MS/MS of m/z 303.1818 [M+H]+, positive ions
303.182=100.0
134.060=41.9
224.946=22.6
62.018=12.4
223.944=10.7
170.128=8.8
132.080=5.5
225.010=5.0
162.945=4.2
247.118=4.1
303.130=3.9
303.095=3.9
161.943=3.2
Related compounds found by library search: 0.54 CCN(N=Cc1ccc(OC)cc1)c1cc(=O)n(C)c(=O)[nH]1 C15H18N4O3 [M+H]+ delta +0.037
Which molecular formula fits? C16H22N4O2
Which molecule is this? 1-{1-[2-(methylamino)benzoyl]piperidin-4-yl}imidazolidin-2-one
What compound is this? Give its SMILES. CNc1ccccc1C(=O)N1CCC(N2CCNC2=O)CC1
MS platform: Orbitrap ID-X
Which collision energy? 20% (normalized)
